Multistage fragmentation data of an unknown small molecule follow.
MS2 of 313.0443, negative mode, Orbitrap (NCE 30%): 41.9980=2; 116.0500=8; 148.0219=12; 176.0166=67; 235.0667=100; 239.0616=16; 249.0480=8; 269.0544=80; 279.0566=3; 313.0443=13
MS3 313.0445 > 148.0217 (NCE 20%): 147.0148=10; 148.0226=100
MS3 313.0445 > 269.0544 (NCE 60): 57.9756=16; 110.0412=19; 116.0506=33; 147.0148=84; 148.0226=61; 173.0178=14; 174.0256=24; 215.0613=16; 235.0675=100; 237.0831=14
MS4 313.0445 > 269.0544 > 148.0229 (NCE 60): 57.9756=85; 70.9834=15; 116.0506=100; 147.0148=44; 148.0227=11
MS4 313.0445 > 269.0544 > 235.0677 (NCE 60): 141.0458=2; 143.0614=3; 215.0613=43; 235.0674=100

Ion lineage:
C16H10FN2O2S- -(C8H4FNO2)-> C8H6NS-
C16H10FN2O2S- -(CO2)-> C15H10FN2S- -(C7H4FN)-> C8H6NS-
C16H10FN2O2S- -(CO2)-> C15H10FN2S- -(H2S)-> C15H8FN2-
Question: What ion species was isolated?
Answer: [M-H]-
Question: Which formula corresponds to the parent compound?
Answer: C16H11FN2O2S
Question: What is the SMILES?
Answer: O=C1CSC2(C(=O)Nc3ccccc32)N1c1cccc(F)c1
